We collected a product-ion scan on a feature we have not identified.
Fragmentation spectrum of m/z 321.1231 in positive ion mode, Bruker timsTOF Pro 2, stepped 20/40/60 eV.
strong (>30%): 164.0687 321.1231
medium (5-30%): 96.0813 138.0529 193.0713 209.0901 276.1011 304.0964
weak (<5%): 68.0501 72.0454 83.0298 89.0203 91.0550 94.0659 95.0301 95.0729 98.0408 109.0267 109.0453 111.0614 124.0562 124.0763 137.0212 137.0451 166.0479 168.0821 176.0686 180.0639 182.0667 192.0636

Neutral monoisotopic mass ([M+H]+): 321.1231 - 1.0073 = 320.1158 Da
59 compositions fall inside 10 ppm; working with C14H16F4N2O2 (+3.2 ppm; RDBE 6).
Fragment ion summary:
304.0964 C14H14F4NO2+, loss of ammonia (H3N)
276.1011 C13H14F4NO+, loss of formamide (or NH3 + CO) (CH3NO)
209.0901 C8H12F3N2O+, loss of C6H5FO
193.0713 C8H10F3NO+, loss of C6H7FNO
192.0636 C8H9F3NO+, loss of C6H8FNO
164.0687 C7H9F3N+, loss of C7H8FNO2
138.0529 C5H7F3N+, loss of C9H10FNO2
Substructures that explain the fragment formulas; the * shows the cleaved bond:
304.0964 *C(=O)C1CN(CCOc2ccccc2F)CC1C(F)(F)F
276.1011 *C1CN(CCOc2ccccc2F)CC1C(F)(F)F
209.0901 *CCN1CC(C(N)=O)C(C(F)(F)F)C1
193.0713 *CCN1CC(C(*)=O)C(C(F)(F)F)C1
Here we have (3S,4S)-1-[2-(2-fluorophenoxy)ethyl]-4-(trifluoromethyl)pyrrolidine-3-carboxamide, C14H16F4N2O2, whose SMILES is NC(=O)C1CN(CCOc2ccccc2F)CC1C(F)(F)F.
